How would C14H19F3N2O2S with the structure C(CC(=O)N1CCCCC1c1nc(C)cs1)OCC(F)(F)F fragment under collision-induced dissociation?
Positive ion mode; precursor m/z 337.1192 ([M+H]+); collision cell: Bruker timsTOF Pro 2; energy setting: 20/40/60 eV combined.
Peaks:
84.081 20 C5H10N+
100.022 14
113.022 7
166.069 17
183.096 7
224.090 5
237.107 5
337.120 100 C14H20F3N2O2S+
Ion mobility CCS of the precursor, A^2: 163.5
